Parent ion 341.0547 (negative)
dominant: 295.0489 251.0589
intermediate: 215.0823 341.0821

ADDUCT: [M+HCOO]-
CANDIDATE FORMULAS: C13H13ClN2O4 (+0.4 ppm), C9H14FN2O6P (-2.9 ppm), C11H12N4O4S (-4.8 ppm); 31 CHNOPSFCl formulas within 5 ppm
FORMULA: C13H13ClN2O4
NEUTRAL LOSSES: CH2O2 (formic acid from the adduct) to 295.0489
GROUPS: carboxylic acid; amide; benzene ring; aryl chloride
SMILES: O=C(CNC(=O)C1CC1)Nc1ccc(Cl)c(C(=O)O)c1
INSTRUMENT: Orbitrap ID-X
COLLISION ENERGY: NCE 15
